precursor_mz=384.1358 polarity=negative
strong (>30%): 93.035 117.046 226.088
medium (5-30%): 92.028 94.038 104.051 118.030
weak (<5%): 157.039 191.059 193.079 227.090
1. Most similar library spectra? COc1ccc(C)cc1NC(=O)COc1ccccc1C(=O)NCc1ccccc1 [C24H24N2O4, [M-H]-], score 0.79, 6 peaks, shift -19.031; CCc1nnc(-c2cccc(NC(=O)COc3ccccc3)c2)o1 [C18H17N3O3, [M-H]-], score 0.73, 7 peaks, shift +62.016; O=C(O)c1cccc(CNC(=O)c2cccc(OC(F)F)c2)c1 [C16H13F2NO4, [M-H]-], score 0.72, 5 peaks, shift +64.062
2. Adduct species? [M-H]-
3. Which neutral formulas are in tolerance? C23H19N3O3 (+1.1 ppm), C12H21F6N3O4 (-1.4 ppm), C10H21ClF5N7O (+3.8 ppm), C19H23N5S2 (+9.3 ppm); 106 CHNOPSFCl formulas within 10 ppm
4. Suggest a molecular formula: C23H19N3O3
5. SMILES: N#Cc1ccccc1NC(=O)COc1cccc(C(=O)NCc2ccccc2)c1
6. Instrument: Bruker timsTOF Pro 2
7. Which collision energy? 60 eV
8. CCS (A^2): 190.5
